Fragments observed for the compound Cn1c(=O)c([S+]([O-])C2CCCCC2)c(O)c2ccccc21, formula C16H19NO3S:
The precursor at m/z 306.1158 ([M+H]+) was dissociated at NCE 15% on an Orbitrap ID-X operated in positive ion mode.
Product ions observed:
STRONG, above 30% of base peak: 206.0271
MEDIUM, 5-30%: 178.0322	224.0379	288.1061	306.1161
